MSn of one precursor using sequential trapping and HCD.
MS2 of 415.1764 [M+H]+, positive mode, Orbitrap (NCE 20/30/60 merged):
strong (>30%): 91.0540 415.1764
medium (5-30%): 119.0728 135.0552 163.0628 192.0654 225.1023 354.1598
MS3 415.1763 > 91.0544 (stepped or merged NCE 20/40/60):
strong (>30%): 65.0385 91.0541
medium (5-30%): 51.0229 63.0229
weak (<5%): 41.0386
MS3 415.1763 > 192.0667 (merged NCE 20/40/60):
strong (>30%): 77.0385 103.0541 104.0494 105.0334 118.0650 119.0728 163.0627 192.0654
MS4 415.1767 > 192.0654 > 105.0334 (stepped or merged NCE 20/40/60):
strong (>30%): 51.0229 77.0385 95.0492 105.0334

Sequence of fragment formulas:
C24H23N4O3+ -(C17H16N4O3)-> C7H7+
C24H23N4O3+ -(C14H13N3)-> C10H10NO3+ -(C3H5NO2)-> C7H5O+
Formula	C24H22N4O3
Smiles	c1cnc2[nH]ccc2c1NC(=O)c1ccc(C(C)NC(=O)OCc2ccccc2)cc1
